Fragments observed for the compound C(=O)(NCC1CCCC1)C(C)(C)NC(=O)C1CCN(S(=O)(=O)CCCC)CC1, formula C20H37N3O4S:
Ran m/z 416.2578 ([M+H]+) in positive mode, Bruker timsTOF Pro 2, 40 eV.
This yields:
83.0857 <6> [C6H11+]  84.0810 <13> [C5H10N+]  100.1122 <16> [C6H14N+]  140.1439 <5> [C9H18N+]  148.0433 <6> [C5H10NO2S+]  150.0587 <35> [C5H12NO2S+]  152.0554 <2>  204.1058 <100> [C9H18NO2S+]  206.1023 <6>  232.1009 <37> [C10H18NO3S+]  234.0989 <3>  289.1580 <7> [C13H25N2O3S+]
Collision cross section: 200.3
